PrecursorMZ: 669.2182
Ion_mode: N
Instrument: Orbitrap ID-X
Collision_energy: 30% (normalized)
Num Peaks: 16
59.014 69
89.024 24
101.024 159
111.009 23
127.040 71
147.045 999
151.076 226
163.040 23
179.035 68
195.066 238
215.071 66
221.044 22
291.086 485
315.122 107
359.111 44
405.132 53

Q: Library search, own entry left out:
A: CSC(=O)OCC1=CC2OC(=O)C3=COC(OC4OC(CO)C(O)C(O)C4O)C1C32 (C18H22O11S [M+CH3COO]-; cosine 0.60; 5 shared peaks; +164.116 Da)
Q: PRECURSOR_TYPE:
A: [M-H]-
Q: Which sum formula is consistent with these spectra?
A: C34H38O14
Q: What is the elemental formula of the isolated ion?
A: C34H37O14-
Q: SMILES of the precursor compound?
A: COC(=O)C1=COC(OC2OC(CO)C(O)C(O)C2O)C(=CCOC(=O)C=Cc2ccccc2)C1CC(=O)OCCc1ccc(O)cc1
